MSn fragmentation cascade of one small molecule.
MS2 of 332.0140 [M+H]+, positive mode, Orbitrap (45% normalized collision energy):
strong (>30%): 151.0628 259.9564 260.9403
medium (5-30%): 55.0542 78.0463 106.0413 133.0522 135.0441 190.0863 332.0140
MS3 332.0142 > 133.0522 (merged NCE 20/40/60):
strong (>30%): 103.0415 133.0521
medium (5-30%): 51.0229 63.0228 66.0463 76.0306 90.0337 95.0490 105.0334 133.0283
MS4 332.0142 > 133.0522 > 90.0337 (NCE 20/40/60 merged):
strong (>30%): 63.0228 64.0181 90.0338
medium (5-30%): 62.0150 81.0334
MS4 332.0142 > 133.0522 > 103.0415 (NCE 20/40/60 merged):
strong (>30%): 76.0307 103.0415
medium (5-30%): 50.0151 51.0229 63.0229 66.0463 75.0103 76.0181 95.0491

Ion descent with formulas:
C12H15INO2+ -(C4H8IO)-> C8H7NO+ -(C2H3O)-> C6H4N+
C12H15INO2+ -(C4H8IO)-> C8H7NO+ -(CH2O)-> C7H5N+
Predicted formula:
C12H14INO2
Structure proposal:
COc1cccc(C2=NC(C)(C)CO2)c1I
